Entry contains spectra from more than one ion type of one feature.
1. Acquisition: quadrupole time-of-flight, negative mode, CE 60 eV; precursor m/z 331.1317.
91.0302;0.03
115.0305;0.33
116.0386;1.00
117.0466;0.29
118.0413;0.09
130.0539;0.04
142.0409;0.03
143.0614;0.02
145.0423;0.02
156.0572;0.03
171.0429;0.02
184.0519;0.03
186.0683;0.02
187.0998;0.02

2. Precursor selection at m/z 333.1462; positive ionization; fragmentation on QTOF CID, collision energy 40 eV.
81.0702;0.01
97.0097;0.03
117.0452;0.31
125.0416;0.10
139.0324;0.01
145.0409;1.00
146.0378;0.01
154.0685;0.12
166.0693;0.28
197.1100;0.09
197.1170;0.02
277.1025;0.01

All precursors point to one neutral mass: 332.1390 from 331.1317 as [M-H]-; 332.1389 from 333.1462 as [M+H]+.
Give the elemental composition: C18H16N6O
Assign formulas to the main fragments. from the [M+H]+ precursor, 145.0409 C8H5N2O+; 117.0452 C7H5N2+
Molecular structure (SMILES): N#Cc1ccc(N2CCN(C(=O)c3ccc4[nH]cnc4c3)CC2)nc1
